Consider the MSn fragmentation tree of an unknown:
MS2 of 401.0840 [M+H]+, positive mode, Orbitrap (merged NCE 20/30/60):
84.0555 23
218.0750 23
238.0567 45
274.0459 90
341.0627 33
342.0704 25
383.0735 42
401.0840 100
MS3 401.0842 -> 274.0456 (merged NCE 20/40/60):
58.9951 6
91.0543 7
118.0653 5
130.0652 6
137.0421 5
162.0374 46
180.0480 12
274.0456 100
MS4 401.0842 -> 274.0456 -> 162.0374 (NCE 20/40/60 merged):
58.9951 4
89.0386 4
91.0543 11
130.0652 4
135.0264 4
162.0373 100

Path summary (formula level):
C19H18ClN4O2S+ -(C4H5N3O2)-> C15H13ClNS+ -(C6H5Cl)-> C9H8NS+
FORMULA	C19H17ClN4O2S
SMILES	Cc1sc2c(c1C)C(c1ccc(Cl)cc1)=NC(CC(=O)O)c1nnc(C)n1-2
